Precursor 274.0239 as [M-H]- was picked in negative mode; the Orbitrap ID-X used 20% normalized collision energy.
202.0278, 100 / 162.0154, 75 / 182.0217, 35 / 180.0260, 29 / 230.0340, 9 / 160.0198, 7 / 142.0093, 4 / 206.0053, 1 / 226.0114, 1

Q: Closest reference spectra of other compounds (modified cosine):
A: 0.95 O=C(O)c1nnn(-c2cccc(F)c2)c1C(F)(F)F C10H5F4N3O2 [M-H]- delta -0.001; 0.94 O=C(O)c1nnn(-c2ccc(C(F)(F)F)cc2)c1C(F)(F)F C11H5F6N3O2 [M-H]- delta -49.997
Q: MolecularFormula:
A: C10H5F4N3O2
Q: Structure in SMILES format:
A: O=C(O)c1nnn(-c2ccc(F)cc2)c1C(F)(F)F
